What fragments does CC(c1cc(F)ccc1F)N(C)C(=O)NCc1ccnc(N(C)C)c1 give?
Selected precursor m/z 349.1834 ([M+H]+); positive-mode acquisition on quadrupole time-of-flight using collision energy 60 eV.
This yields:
HIGH (>30%): 178.098 / 136.100 / 134.048 / 135.056 / 163.074 / 176.082 | MID (5-30%): 162.067 / 150.103
